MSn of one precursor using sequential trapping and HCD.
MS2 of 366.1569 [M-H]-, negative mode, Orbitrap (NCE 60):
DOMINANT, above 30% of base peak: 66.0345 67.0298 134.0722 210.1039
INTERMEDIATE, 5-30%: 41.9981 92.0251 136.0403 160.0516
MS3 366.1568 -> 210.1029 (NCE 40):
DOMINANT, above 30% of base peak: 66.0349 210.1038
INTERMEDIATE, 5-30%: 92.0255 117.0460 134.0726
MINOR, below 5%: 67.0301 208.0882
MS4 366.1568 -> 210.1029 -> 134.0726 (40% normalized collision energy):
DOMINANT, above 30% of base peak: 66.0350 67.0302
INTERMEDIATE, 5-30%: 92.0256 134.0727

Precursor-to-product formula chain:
C19H20N5O3- -(C6H8N2O3)-> C13H12N3- -(C6H4)-> C7H8N3-
Formula: C19H21N5O3
Smiles: Nc1nc(C2CC2)ncc1C(=O)Nc1cccc(C(=O)N2CCOCC2)c1
